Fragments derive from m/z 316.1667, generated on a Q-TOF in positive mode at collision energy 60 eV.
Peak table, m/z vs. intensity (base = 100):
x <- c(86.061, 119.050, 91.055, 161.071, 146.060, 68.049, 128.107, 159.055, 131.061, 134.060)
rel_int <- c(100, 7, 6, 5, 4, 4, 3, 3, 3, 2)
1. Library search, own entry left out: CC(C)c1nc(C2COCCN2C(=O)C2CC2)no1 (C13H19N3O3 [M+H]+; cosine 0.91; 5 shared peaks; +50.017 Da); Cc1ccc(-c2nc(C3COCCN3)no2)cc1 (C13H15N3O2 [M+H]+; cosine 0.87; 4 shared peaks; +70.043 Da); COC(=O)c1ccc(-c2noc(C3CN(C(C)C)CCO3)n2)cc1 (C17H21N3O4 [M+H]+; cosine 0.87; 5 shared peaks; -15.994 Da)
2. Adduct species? [M+H]+
3. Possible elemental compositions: C10H21N9OS (+1.4 ppm), C16H26ClNO3 (-2.2 ppm), C17H21N3O3 (+3.6 ppm), C15H18FN7 (-4.3 ppm), C9H26ClN7OS (-4.4 ppm); 33 CHNOPSFCl formulas within 10 ppm
4. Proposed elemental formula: C17H21N3O3
5. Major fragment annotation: 119.050 C8H7O+, 91.055 C7H7+, 86.061 C4H8NO+
6. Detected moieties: tertiary amine; benzene ring; morpholine
7. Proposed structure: CC(C)N1CCOC(c2nc(-c3ccc4c(c3)CCO4)no2)C1
8. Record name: 2-[3-(2,3-dihydro-1-benzofuran-5-yl)-1,2,4-oxadiazol-5-yl]-4-(propan-2-yl)morpholine
